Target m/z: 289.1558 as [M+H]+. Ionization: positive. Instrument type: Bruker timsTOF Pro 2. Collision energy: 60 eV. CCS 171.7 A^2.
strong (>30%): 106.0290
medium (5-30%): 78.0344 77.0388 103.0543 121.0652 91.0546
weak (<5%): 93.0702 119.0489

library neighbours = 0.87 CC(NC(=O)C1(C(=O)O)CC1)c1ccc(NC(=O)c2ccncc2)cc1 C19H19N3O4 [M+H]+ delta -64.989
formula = C16H20N2O3
diagnostic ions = 91.0546 = benzyl/tropylium, 77.0388 = phenyl
rdbe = 8
groups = ester, phenol, methoxy, tertiary amine, benzene ring
smiles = COC(=O)c1cc(CN(C)C(C)c2cccc(O)c2)c[nH]1
